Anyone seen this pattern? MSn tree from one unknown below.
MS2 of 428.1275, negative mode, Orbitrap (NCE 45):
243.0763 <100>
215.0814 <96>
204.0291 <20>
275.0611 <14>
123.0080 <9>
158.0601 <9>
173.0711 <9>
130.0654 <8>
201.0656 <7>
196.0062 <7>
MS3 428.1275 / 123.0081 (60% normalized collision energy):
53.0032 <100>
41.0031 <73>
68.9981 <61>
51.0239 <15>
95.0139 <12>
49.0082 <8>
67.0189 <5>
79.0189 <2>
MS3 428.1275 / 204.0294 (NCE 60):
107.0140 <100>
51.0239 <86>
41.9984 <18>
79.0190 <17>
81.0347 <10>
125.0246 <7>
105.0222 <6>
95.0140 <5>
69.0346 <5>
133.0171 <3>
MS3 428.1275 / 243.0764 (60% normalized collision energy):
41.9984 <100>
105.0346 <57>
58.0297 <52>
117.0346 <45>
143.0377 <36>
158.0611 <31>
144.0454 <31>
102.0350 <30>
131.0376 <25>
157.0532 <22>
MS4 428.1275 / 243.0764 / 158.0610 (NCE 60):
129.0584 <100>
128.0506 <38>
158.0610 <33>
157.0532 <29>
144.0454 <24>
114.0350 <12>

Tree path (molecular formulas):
C21H22N3O5S-, minus C8H11NO2S gives C13H11N2O3-, minus C3H3NO2 gives C10H8NO-
Q: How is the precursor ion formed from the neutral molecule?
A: [M-H]-
Q: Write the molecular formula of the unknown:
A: C21H23N3O5S
Q: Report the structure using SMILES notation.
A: COc1ccc(-c2c(C)noc2NC(C)=O)cc1S(=O)(=O)N(C)c1ccc(C)cc1
Q: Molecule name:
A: N-(4-{4-METHOXY-3-[METHYL(4-METHYLPHENYL)SULFAMOYL]PHENYL}-3-METHYL-1,2-OXAZOL-5-YL)ACETAMIDE
